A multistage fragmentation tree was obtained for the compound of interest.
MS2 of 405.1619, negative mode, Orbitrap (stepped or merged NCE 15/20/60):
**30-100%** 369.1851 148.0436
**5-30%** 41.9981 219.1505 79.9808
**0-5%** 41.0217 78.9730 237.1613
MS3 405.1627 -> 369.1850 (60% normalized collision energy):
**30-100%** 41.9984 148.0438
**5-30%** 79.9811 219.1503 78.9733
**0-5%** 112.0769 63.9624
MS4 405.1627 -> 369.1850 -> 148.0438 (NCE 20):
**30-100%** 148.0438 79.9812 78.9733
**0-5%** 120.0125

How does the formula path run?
C18H30ClN2O4S- -(ClH)-> C18H29N2O4S- -(C13H19NO2)-> C5H10NO2S-
- Which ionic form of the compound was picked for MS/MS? [M+Cl]-
- Proposed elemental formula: C18H30N2O4S
- Please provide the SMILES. O=C(NC1CCC(C(=O)NS(=O)(=O)CC2CCC2)CC1)C1CCCC1
- Name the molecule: N-cyclobutylmethanesulfonyl-4-cyclopentaneamidocyclohexane-1-carboxamide
